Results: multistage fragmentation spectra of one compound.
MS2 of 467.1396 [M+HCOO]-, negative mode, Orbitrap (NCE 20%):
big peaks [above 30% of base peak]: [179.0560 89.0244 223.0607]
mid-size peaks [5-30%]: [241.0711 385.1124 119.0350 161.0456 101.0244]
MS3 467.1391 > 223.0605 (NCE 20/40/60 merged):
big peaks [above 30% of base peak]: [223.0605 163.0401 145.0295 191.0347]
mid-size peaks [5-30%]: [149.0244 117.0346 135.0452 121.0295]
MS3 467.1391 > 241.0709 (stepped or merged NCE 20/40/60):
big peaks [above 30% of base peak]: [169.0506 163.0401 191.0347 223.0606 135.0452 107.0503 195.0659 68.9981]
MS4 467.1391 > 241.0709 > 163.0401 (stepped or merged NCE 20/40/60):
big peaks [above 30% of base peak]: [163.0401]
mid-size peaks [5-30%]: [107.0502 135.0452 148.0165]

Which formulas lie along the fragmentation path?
C18H27O14- -(C7H16O9)-> C11H11O5-
C18H27O14- -(C7H14O8)-> C11H13O6- -(C2H6O3)-> C9H7O3-
formula	C17H26O12
class	Prenol lipids / Terpene glycosides
np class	Terpenoids / Monoterpenoids
name	Lamiide
smiles	COC(=O)C1=COC(OC2OC(CO)C(O)C(O)C2O)C2C1(O)CC(O)C2(C)O
reported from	Phyla dulcis, Phlomis linearis, among others
